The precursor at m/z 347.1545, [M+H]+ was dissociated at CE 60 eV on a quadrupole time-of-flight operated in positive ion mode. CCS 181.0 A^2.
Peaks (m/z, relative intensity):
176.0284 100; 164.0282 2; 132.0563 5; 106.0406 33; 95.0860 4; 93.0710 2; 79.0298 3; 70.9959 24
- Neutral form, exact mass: 346.1463
- Formula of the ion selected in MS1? C17H23N4O2S+
- Write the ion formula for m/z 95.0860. C7H11+
- Top-ranked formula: C17H22N4O2S
- What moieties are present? ester; methoxy; secondary amine; thiazole; pyrimidine
- SMILES: COC(=O)C1(NCc2csc(-c3ncccn3)n2)CCC(C)CC1
